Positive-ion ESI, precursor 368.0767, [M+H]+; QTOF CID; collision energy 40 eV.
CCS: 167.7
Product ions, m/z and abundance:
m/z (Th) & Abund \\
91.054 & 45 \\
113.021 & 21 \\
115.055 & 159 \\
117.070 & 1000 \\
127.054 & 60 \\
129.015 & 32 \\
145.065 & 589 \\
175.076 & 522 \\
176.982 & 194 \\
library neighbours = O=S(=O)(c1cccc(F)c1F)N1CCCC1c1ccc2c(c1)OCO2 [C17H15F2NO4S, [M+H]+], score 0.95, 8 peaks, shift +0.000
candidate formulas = C15H9F4N5O2 (+0.5 ppm), C17H15F2NO4S (+1.2 ppm), C20H14FNO3S (+4.3 ppm), C9H12ClF2N9O3 (-6.9 ppm); 133 CHNOPSFCl formulas within 10 ppm
formula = C17H15F2NO4S
diagnostic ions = 91.054 = benzyl/tropylium
groups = sulfonamide; benzene ring; pyrrolidine; aryl fluoride
smiles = O=S(=O)(c1ccc(F)cc1F)N1CCCC1c1ccc2c(c1)OCO2
